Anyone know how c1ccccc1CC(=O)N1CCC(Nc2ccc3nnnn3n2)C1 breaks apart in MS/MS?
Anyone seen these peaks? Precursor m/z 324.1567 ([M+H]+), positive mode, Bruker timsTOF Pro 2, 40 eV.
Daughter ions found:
91.055 100 C7H7+, 83.061 20 C4H7N2+, 70.065 15 C4H8N+, 188.106 14 C12H14NO+, 121.076 9, 106.065 9 C7H8N+, 148.076 7 C9H10NO+, 144.058 6, 68.048 4 C4H6N+, 133.077 4, 158.095 3 C11H12N+, 107.060 3 C6H7N2+, 129.071 2, 72.082 2 C4H10N+, 188.098 2, 121.082 2, 104.048 2 C7H6N+, 122.072 2, 134.070 2, 135.066 2
